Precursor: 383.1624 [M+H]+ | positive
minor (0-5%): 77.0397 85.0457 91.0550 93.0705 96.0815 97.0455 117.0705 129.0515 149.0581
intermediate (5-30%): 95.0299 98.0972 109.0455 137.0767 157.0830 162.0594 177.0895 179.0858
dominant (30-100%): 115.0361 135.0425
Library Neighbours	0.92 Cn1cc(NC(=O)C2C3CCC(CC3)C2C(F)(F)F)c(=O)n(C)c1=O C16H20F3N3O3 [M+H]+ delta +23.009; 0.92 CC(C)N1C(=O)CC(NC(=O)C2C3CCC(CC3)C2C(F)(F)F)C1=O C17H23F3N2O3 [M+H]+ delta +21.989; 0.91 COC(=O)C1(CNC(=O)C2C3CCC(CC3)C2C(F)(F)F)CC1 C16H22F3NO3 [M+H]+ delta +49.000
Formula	C16H25F3N2O3S
Smiles	NS(=O)(=O)CC1CCCN(C(=O)C2C3CCC(CC3)C2C(F)(F)F)C1
Instrument	Bruker timsTOF Pro 2
Collision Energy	60 eV
Ccs	179.3
